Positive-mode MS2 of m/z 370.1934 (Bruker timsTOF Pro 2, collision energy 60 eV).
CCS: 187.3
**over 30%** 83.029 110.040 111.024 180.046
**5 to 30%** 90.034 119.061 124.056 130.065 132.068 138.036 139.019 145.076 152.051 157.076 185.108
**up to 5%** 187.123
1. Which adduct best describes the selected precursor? [M+H]+
2. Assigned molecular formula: C21H24FN3O2
3. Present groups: amide, aniline nitrogen, benzene ring, aryl fluoride
4. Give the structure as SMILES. CC(=O)Nc1ccc(F)c(C(=O)Nc2ccccc2N2CCCCCC2)c1
